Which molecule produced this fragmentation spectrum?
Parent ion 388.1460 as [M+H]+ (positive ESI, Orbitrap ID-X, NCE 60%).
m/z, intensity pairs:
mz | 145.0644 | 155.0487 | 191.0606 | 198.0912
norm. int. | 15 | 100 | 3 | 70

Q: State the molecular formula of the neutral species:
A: C23H18FN3O2
Q: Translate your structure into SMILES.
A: O=C(NCCOc1ccc(-c2ccc(F)cc2)nn1)c1ccc2ccccc2c1
